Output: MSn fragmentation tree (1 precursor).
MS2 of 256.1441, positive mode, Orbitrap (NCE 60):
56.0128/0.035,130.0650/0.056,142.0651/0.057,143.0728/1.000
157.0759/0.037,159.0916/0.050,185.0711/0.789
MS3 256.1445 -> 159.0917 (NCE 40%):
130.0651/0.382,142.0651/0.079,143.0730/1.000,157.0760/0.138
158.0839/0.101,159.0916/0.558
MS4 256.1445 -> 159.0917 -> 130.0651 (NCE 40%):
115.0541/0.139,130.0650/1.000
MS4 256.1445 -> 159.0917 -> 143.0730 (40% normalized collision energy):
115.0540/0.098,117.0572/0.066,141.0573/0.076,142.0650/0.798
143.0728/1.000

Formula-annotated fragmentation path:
C15H18N3O+ -(C5H7NO)-> C10H11N2+ -(CH3N)-> C9H8N+
C15H18N3O+ -(C5H7NO)-> C10H11N2+ -(H2N)-> C10H9N+
1. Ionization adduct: [M+H]+
2. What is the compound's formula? C15H17N3O
3. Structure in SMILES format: O=C(NCc1ccc2ncccc2c1)NCC1CC1
